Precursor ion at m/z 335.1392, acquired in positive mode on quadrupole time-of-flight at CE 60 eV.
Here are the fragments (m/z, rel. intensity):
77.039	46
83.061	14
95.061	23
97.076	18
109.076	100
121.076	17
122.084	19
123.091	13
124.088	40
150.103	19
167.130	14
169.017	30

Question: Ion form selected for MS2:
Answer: [M+H]+
Question: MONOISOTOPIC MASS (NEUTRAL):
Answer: 334.1309
Question: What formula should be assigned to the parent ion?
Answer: C15H20ClN6O+
Question: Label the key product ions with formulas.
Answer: 169.017 C7H6ClN2O+; 150.103 C8H12N3+; 124.088 C6H10N3+; 122.084 C7H10N2+; 121.076 C7H9N2+; 109.076 C6H9N2+; 97.076 C5H9N2+; 95.061 C5H7N2+
Question: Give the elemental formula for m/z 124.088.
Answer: C6H10N3+
Question: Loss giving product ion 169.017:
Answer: C8H14N4
Question: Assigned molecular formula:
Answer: C15H19ClN6O
Question: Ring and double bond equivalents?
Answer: 9
Question: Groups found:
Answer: amide, primary amine, pyrrolidine, imidazole, pyrazole, aryl chloride
Question: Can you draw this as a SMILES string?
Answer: Cn1cncc1C1CN(C(=O)c2[nH]nc(C3CC3)c2Cl)CC1N
